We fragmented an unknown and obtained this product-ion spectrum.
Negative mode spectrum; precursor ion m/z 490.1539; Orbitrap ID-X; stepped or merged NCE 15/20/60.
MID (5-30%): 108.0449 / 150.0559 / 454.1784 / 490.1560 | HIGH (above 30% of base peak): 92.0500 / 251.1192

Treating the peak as [M+Cl]- leaves a neutral of 490.1539 - 34.9694 = 455.1845 Da.
A 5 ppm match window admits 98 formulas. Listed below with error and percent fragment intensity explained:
C27H25N3O4 0.0 ppm, 100%
C17H23F2N9O4 +0.9 ppm, 100%
C20H25N9O2S -1.5 ppm, 100%
C14H24F3N9O5 -1.6 ppm, 100%
Result: C27H25N3O4 (0.0 ppm, RDBE 17). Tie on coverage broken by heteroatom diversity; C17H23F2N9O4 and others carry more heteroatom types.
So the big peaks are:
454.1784 C27H24N3O4-, loss of hydrogen chloride (ClH)
251.1192 C16H15N2O-, loss of C11H10ClNO3
150.0559 C8H8NO2-, loss of C19H17ClN2O2
108.0449 C6H6NO-, loss of C21H19ClN2O3
92.0500 C6H6N-, loss of C21H19ClN2O4
Substructure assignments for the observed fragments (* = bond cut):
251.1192 *N1c2ccccc2CCC1C(=O)Nc1ccccc1
150.0559 *Oc1ccccc1N(*)C(C)=O
92.0500 *Nc1ccccc1
Hence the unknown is CC(=O)N1CC(C(=O)N2c3ccccc3CCC2C(=O)Nc2ccccc2)Oc2ccccc21, corresponding to C27H25N3O4.
